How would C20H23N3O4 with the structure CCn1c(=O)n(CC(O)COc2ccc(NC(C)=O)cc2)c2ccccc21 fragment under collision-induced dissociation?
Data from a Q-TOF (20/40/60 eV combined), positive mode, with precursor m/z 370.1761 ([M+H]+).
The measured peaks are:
**30-100%** 175.088, 219.114, 370.177, 119.062
**5-30%** 328.166, 147.057, 148.077, 120.082
Ion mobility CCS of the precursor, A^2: 181.5
